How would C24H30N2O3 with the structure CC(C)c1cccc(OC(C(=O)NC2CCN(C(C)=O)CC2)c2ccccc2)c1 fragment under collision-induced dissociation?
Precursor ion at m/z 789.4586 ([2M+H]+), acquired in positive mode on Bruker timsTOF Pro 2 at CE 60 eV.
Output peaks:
Large: [225.1272 126.0909 124.0761]
Medium: [259.1464 231.1504 217.1356 175.0759 146.0964 143.1178 84.0807 82.0649]
Small: [147.0795]
